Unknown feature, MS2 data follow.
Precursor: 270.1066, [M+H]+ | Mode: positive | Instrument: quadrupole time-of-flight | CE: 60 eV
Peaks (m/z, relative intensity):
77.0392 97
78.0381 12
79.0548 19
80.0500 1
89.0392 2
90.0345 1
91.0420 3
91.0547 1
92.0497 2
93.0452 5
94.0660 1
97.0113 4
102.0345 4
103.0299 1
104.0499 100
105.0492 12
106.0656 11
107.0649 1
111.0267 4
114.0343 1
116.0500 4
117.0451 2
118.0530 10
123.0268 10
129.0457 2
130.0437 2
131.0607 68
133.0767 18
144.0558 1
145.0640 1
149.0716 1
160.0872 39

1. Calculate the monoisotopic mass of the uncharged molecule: 269.0987
2. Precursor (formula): C15H16N3S+
3. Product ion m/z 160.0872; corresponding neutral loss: C6H6S
4. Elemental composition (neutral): C15H15N3S
5. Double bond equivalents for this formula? 10
6. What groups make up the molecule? aniline nitrogen, nitrile, pyridine, thiophene
7. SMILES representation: Cc1cc(C)c(C#N)c(N2CCc3sccc3C2)n1
8. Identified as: 4,6-dimethyl-2-{4H,5H,6H,7H-thieno[3,2-c]pyridin-5-yl}pyridine-3-carbonitrile
